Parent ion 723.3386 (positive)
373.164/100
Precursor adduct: [2M+Na]+
Exact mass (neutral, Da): 350.1743
Formula: C20H22N4O2
Precursor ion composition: C40H44N8NaO4+
Assigned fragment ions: 373.164 C20H22N4NaO2+
Instrument: Bruker timsTOF Pro 2
CE: 40 eV
Collision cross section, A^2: 267.4
